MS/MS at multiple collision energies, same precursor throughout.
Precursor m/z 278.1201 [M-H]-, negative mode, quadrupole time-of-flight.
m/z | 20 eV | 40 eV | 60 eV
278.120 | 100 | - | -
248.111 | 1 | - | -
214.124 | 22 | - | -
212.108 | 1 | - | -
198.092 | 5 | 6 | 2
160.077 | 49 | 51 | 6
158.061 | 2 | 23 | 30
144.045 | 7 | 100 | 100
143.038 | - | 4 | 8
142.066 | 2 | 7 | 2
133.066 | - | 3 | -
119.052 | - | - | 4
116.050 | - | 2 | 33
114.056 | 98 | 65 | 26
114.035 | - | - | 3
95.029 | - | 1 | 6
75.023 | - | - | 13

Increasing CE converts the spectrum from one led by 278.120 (C15H17FNO3-) to one led by 144.045 (C9H6NO-).
Which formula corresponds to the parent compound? C15H18FNO3
Propose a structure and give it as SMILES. CC(CC(=O)N1CCC(C(=O)O)C1)c1ccccc1F
